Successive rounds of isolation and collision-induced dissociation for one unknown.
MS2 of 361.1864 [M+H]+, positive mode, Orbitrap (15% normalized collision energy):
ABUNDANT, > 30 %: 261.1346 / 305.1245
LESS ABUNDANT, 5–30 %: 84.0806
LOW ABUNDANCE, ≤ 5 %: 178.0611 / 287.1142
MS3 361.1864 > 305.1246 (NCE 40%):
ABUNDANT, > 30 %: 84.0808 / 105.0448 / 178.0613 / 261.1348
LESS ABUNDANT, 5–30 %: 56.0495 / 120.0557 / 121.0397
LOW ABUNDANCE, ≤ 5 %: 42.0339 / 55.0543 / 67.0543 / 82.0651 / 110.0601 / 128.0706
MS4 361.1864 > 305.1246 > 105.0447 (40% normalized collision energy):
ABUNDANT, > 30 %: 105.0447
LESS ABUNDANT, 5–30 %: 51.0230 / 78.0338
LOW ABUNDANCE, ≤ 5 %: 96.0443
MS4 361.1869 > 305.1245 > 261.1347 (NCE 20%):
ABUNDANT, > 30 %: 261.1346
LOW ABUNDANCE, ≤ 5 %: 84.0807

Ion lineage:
C18H25N4O4+ -(C4H8)-> C14H17N4O4+ -(C8H12N2O4)-> C6H5N2+
C18H25N4O4+ -(C4H8)-> C14H17N4O4+ -(CO2)-> C13H17N4O2+
formula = C18H24N4O4
class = Organoheterocyclic compounds > Piperidines > Piperidinecarboxylic acids and derivatives
smiles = CC(C)(C)OC(=O)N1CCC(OCc2nc(-c3ccncc3)no2)CC1
name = 1-Piperidinecarboxylic acid, 4-[3-(4-pyridinyl)-1,2,4-oxadiazol-5-yl]methoxy]-, 1,1-dimethylethyl ester
